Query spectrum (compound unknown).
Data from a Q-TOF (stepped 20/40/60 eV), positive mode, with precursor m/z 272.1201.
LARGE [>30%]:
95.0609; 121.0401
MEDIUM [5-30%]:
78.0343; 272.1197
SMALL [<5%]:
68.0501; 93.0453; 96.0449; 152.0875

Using [M+H]+, the arithmetic 272.1201 - 1.0073 gives 271.1128 Da for M.
Accurate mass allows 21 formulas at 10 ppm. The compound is C15H14FN3O (+2.7 ppm, 10 rings plus double bonds).
Proposed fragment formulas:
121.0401 C6H5N2O+, loss of C9H10FN
95.0609 C5H7N2+, loss of C10H8FNO
78.0343 C5H4N+, loss of C10H11FN2O
Final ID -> O=C(Nc1ccncc1)NC1CC1c1ccc(F)cc1 | C15H14FN3O
No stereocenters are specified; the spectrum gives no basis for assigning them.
